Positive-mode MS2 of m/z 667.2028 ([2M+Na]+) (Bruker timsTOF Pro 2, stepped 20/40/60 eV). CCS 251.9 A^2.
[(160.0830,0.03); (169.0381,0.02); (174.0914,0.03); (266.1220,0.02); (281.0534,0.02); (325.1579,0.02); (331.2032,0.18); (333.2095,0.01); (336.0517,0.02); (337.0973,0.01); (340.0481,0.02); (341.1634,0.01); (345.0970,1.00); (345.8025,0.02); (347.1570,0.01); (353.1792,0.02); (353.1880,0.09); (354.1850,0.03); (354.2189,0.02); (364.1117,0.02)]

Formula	C17H14N4O3
Precursor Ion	C34H28N8NaO6+
Rdbe	13
Smiles	Cn1c(=O)oc2ccc(NCc3noc(-c4ccccc4)n3)cc21
Name	3-methyl-5-{[(5-phenyl-1,2,4-oxadiazol-3-yl)methyl]amino}-2,3-dihydro-1,3-benzoxazol-2-one
